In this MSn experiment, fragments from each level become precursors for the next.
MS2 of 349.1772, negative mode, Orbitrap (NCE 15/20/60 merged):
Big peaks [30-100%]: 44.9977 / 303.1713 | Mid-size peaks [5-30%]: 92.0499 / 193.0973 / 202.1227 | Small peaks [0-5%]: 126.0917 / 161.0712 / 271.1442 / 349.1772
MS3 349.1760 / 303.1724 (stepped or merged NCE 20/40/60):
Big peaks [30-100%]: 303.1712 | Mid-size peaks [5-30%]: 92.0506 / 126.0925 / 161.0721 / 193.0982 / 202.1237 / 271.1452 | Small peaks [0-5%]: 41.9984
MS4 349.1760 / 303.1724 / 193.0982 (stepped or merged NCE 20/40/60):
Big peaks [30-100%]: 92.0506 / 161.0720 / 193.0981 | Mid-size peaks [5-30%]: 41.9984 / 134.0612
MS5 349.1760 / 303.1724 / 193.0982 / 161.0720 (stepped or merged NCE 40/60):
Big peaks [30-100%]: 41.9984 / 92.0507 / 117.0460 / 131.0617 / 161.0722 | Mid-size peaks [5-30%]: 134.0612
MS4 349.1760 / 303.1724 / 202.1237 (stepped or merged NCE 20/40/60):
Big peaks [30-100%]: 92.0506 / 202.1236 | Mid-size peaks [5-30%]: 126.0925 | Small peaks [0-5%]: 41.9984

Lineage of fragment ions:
C18H25N2O5-, minus CH2O2 gives C17H23N2O3-, minus C7H10O gives C10H13N2O2-, minus CH4O gives C9H9N2O-
C18H25N2O5-, minus CH2O2 gives C17H23N2O3-, minus C4H7NO2 gives C13H16NO-
Ion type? [M+HCOO]-. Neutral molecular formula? C17H24N2O3. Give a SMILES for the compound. C(CNC(=O)c1cccc(NC(=O)C2CCCCC2)c1)OC.
